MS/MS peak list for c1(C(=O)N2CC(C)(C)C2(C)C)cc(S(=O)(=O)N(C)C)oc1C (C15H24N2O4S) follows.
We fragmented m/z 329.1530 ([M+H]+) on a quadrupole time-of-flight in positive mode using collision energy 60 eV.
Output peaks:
strong (>30%): 124.077 96.081 82.066
medium (5-30%): 216.033 109.053 109.029 108.021 81.058
weak (<5%): 94.030 80.050 80.026 66.035
Ion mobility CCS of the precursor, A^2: 182.4
